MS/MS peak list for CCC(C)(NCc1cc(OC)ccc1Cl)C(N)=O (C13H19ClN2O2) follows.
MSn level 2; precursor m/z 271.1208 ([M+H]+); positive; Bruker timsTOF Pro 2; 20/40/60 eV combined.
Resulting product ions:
226.101 (88, C12H17ClNO+), 155.027 (100, C8H8ClO+), 125.016 (27, C7H6Cl+), 112.008 (7, C6H5Cl+), 91.055 (9, C7H7+), 89.039 (8, C7H5+)
CCS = 160.9
